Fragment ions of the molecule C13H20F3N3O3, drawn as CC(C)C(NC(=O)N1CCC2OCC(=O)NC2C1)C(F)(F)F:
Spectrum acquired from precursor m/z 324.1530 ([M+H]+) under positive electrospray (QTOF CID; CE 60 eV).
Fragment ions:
(146.061, 5),
(145.053, 11),
(128.071, 5),
(127.051, 9),
(125.072, 10),
(123.056, 42),
(100.076, 11),
(98.061, 7),
(97.077, 5),
(97.040, 20),
(96.045, 6),
(86.025, 7),
(85.046, 10),
(82.066, 100),
(80.051, 74),
(77.021, 5),
(71.050, 12),
(70.066, 20),
(69.046, 24),
(67.043, 8)
CCS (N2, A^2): 166.9
